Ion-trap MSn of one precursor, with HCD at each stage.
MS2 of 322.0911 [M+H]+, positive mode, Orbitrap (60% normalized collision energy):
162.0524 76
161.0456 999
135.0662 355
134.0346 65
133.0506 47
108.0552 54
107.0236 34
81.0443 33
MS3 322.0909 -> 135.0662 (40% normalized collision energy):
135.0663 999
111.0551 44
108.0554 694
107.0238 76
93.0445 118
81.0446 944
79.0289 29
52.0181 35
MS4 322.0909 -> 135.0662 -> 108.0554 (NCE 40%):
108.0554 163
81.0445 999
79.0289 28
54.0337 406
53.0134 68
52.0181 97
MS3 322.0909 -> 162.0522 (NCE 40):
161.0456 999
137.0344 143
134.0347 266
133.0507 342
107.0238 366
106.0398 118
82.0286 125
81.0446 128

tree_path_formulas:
C14H11F3N5O+ -(C8H4F3NO)-> C6H7N4+ -(CHN)-> C5H6N3+
C14H11F3N5O+ -(C7H4N4O)-> C7H7F3N+
- Deduce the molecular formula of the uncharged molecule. C14H10F3N5O
- Enter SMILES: O=C(Nc1cccc(C(F)(F)F)c1)Nc1cccn2ncnc12
- Can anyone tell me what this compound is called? 3-{[1,2,4]TRIAZOLO[1,5-A]PYRIDIN-8-YL}-1-[3-(TRIFLUOROMETHYL)PHENYL]UREA
